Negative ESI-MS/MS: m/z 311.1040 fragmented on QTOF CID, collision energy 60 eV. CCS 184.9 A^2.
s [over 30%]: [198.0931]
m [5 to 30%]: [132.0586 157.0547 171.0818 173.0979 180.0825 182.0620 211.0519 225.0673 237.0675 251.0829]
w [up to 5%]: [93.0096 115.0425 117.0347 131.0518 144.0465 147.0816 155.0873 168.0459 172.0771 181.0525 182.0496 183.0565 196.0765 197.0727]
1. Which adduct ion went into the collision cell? [M-H]-
2. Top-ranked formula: C17H16N2O4
3. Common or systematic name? 2-[2-(2,2-dimethyl-2,3-dihydro-1-benzofuran-5-yl)ethenyl]-6-oxo-1,6-dihydropyrimidine-5-carboxylic acid
4. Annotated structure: CC1(C)Cc2cc(C=Cc3ncc(C(=O)O)c(=O)[nH]3)ccc2O1
